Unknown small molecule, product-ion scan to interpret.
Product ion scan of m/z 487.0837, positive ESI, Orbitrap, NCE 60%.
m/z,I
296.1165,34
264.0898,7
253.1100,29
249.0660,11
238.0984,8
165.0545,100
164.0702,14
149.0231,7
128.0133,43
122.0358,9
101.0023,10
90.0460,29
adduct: [M+H]+
formula: C22H19ClN4O5S
name: N-(5-CHLOROPYRIDIN-2-YL)-5-[5-(3,4-DIMETHOXYPHENYL)-1,3,4-OXADIAZOL-2-YL]-2-METHYLBENZENE-1-SULFONAMIDE
smiles: c1(-c2ccc(C)c(S(=O)(=O)Nc3ccc(Cl)cn3)c2)nnc(-c2ccc(OC)c(OC)c2)o1
